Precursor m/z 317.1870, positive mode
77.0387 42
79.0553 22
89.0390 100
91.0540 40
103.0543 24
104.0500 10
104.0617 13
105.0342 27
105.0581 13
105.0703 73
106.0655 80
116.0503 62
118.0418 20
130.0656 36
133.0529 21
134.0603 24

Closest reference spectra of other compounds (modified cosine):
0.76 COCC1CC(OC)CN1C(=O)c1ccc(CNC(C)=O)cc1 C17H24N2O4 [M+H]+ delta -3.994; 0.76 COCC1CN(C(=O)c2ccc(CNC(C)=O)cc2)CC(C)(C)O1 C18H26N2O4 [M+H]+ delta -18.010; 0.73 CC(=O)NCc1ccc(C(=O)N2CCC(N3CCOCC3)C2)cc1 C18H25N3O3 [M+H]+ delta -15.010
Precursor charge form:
[M+H]+
Candidate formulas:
C18H24N2O3 (+3.3 ppm), C12H26F2N2O5 (-4.0 ppm), C14H28F3O2P (+5.8 ppm); 25 CHNOPSFCl formulas within 10 ppm
Formula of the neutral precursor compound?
C18H24N2O3
Precursor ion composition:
C18H25N2O3+
MS2 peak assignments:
134.0603 C8H8NO+, 130.0656 C9H8N+, 116.0503 C8H6N+, 106.0655 C7H8N+, 105.0342 C7H5O+, 91.0540 C7H7+, 89.0390 C7H5+, 77.0387 C6H5+
RDB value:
8
Which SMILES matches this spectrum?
CC(C)(C)C(=O)NCc1ccc(C(=O)N2C3COCC2C3)cc1
MS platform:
Bruker timsTOF Pro 2
CE:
60 eV
Collision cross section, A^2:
185.4
